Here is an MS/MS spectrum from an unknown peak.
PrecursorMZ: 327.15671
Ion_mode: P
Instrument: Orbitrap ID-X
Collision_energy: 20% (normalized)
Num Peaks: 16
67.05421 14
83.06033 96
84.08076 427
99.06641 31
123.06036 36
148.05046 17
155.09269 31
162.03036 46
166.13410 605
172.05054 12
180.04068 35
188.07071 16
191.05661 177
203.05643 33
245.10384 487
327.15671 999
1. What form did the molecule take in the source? [M+H]+
2. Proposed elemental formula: C16H18N6O2
3. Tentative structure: Cc1cnn(C2CCN(C(=O)c3ccnc4[nH]c(=O)[nH]c34)CC2)c1
